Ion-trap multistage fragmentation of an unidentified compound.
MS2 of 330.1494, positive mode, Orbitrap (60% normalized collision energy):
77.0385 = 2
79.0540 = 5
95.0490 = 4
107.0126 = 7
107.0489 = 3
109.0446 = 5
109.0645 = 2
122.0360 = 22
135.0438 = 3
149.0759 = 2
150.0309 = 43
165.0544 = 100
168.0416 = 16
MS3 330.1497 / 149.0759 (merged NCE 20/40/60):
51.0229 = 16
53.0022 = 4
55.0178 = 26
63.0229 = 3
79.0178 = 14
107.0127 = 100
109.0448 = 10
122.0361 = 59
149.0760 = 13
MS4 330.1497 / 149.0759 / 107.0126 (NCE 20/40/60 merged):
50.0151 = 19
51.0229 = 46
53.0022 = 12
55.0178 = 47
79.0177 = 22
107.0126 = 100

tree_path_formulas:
C19H21FNO3+, minus C9H11NO3 gives C10H10F+
1. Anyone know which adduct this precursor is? [M+H]+
2. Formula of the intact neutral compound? C19H20FNO3
3. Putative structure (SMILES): COc1cccc(OC)c1C(=O)N1CCC(c2cccc(F)c2)C1
